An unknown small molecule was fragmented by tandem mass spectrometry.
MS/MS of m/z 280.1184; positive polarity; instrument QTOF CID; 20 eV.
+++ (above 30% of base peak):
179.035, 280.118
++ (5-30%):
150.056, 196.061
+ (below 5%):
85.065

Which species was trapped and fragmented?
[M+H]+
Composition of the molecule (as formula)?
C14H17NO5
In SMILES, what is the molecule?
OC(=O)COc1cccc(C(=O)NC2(C)CCOC2)c1
Molecule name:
2-{3-[(3-methyloxolan-3-yl)carbamoyl]phenoxy}acetic acid
